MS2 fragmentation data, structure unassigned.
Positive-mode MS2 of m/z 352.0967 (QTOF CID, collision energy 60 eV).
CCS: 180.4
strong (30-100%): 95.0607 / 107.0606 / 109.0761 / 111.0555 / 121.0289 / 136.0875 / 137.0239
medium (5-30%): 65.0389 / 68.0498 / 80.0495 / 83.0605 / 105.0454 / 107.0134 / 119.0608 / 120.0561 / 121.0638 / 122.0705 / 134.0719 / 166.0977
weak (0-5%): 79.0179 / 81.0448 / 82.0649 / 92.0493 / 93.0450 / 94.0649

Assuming [M+H]+, what neutral mass results? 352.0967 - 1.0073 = 351.0894 Da.
Taking C15H17N3O5S from the 102 candidates at 10 ppm (+1.5 ppm error, RDBE 9).
Assigned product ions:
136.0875 C7H10N3+, loss of C8H8O5S
121.0289 C7H5O2+, loss of C8H13N3O3S
109.0761 C6H9N2+, loss of C9H9NO5S
107.0606 C6H7N2+, loss of C9H11NO5S
95.0607 C5H7N2+, loss of C10H11NO5S
This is 4-(1,3-dioxaindane-5-sulfonyl)-2-(1-methyl-1H-pyrazol-4-yl)morpholine (C15H17N3O5S): Cn1cc(C2CN(S(=O)(=O)c3ccc4c(c3)OCO4)CCO2)cn1
